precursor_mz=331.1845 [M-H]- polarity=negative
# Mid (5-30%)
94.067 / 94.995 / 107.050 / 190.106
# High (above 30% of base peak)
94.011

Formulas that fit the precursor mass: C16H26F2N2O3 (+1.9 ppm), C16H29FN2O2S (-4.8 ppm), C9H23F3N8O2 (+6.5 ppm), C12H22F2N8O (+10.0 ppm); 28 CHNOPSFCl formulas within 10 ppm
Based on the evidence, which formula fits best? C16H26F2N2O3
Which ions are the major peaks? 190.106 C9H14F2NO-, 107.050 C7H7O-, 94.067 C6H8N-, 94.011 C2H2F2NO-
If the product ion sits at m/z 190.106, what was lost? C7H11NO2
Which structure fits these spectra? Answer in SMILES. NC(=O)CC1CCCN(C(=O)C(F)(F)C2(O)CCCCC2)CC1
Which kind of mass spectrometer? Bruker timsTOF Pro 2
Collision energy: 60 eV
CCS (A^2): 170.6
